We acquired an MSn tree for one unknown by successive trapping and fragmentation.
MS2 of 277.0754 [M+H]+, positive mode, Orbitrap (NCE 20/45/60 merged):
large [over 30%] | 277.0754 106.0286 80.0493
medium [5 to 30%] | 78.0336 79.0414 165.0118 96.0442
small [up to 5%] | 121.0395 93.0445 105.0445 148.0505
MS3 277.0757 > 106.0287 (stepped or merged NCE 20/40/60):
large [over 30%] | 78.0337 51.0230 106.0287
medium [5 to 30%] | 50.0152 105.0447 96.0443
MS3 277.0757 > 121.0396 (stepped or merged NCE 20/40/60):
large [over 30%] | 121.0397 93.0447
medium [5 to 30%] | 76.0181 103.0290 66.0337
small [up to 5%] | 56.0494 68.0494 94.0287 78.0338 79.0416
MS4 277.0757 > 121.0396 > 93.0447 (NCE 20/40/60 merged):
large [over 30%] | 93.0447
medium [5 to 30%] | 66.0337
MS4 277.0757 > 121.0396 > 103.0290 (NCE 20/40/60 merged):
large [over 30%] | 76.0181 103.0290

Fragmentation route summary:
C12H13N4O2S+ -(C6H9N3OS)-> C6H4NO+
C12H13N4O2S+ -(C6H8N2OS)-> C6H5N2O+ -(CO)-> C5H5N2+
C12H13N4O2S+ -(C6H8N2OS)-> C6H5N2O+ -(H2O)-> C6H3N2+
Q: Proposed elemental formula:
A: C12H12N4O2S
Q: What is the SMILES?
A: O=C(Nc1nnc(C2CCOC2)s1)c1cccnc1
